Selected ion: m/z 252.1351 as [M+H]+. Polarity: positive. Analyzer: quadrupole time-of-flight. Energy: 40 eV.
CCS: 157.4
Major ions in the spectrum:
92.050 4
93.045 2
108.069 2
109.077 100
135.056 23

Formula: C12H17N3O3
Smiles: Cc1cc(NC(=O)NC2(CO)CCOC2)ccn1
